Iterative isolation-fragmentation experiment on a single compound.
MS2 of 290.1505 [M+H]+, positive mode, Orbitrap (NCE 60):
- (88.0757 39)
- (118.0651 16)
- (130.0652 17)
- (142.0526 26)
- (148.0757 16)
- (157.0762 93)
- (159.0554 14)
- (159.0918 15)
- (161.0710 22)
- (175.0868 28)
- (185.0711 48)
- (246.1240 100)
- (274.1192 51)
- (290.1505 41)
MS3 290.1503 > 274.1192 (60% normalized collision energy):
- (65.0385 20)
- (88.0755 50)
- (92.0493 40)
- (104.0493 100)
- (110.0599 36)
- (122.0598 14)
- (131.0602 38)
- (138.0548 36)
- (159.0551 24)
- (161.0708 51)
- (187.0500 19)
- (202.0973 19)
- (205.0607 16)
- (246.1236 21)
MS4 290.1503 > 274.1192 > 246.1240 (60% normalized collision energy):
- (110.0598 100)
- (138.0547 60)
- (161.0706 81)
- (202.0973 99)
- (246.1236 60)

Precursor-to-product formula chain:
C15H20N3O3+ -(CH4)-> C14H16N3O3+ -(CO)-> C13H16N3O2+
What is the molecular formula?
C15H19N3O3
Predicted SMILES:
n1c(N2CCOCC2)cc(=O)n2cc(C)cc(C(C)O)c12
